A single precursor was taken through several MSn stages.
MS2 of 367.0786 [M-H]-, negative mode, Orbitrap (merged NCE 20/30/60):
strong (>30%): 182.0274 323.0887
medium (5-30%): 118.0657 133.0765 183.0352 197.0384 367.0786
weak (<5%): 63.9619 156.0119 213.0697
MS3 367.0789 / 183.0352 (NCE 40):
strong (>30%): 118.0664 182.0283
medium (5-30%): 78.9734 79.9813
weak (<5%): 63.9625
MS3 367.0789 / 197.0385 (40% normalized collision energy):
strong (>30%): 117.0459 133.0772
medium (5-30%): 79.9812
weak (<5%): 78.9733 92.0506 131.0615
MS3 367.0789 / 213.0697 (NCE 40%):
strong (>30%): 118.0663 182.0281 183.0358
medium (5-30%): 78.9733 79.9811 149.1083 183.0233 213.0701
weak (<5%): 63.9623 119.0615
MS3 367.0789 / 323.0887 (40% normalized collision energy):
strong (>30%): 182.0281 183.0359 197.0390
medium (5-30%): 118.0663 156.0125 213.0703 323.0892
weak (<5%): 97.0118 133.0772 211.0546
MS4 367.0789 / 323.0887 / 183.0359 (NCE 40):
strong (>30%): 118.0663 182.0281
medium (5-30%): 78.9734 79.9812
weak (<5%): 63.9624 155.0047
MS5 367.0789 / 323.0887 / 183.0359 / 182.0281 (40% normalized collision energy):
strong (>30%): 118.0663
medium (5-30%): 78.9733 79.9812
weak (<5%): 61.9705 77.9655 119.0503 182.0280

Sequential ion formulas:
C16H19N2O4S2-, minus C8H10NO2S gives C8H9NO2S-
C16H19N2O4S2-, minus C8H10O2S gives C8H9N2O2S-
C16H19N2O4S2-, minus C7H6O2S gives C9H13N2O2S-
C16H19N2O4S2-, minus CO2 gives C15H19N2O2S2-, minus C7H10NS gives C8H9NO2S-, minus H gives C8H8NO2S-
{"formula": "C16H20N2O4S2", "smiles": "Cc1sc(C(=O)O)cc1CN(C)C(C)c1ccc(S(N)(=O)=O)cc1"}
